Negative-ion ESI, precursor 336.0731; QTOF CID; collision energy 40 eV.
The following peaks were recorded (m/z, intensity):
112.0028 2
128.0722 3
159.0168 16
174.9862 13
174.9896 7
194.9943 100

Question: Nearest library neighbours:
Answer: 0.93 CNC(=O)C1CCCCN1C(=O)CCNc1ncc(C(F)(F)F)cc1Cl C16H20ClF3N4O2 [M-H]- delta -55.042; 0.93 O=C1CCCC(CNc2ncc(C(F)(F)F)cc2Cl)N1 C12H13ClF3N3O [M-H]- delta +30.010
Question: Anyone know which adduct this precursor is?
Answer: [M-H]-
Question: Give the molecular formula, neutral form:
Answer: C13H15ClF3N3O2
Question: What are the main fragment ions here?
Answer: 194.9943 C6H3ClF3N2-, 174.9862 C6H2ClF2N2-, 159.0168 C6H2F3N2-
Question: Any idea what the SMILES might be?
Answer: O=C(CCNc1ncc(C(F)(F)F)cc1Cl)N1CCOCC1
